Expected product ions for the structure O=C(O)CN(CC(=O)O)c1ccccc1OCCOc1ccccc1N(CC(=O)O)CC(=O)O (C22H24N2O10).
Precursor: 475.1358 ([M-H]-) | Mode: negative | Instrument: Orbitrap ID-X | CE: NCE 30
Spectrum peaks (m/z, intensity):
(75.0087, 36)
(117.0557, 67)
(120.0455, 309)
(134.0611, 129)
(136.0767, 329)
(162.0559, 151)
(180.0665, 387)
(192.0663, 56)
(206.0455, 999)
(206.0816, 70)
(224.0560, 54)
(250.0713, 77)
(341.1492, 67)
(373.1391, 114)
(385.1390, 345)
(399.1180, 50)
(417.1287, 710)
(431.1443, 79)
(457.1234, 360)
(475.1340, 700)
